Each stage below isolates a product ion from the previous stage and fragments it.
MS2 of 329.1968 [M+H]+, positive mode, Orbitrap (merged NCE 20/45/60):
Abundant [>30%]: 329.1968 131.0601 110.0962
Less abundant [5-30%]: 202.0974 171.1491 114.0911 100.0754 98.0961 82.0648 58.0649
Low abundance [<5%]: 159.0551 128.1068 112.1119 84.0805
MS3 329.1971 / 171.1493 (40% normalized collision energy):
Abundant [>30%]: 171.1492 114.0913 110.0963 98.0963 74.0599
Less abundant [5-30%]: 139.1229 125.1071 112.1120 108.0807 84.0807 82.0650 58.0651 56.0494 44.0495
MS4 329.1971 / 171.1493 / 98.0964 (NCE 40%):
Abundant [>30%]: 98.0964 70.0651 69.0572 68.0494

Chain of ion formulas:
C18H25N4O2+, minus C9H6N2O gives C9H19N2O+, minus C3H7NO gives C6H12N+
Chemical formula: C18H24N4O2. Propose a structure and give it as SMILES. CCN1CCC2OCCN(C(=O)Cc3ccc4cn[nH]c4c3)C2C1.
